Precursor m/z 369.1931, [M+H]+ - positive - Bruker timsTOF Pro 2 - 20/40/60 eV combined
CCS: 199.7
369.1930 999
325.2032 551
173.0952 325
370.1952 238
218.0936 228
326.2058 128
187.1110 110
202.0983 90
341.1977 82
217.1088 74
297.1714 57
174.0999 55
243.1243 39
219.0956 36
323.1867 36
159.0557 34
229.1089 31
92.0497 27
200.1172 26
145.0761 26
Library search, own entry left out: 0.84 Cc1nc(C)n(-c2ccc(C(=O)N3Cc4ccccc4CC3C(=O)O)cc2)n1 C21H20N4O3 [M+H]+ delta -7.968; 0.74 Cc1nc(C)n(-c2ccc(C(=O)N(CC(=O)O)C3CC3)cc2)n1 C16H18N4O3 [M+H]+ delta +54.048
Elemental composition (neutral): C20H24N4O3
Assign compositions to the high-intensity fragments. 341.1977 C19H25N4O2+; 325.2032 C19H25N4O+; 297.1714 C17H21N4O+; 217.1088 C11H13N4O+; 202.0983 C11H12N3O+
Neutral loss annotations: CO (carbon monoxide) to 341.1977; CO2 (carbon dioxide) to 325.2032
SMILES: Cc1nc(C)n(-c2ccc(C(=O)N3C(C(=O)O)CC4CCCCC43)cc2)n1
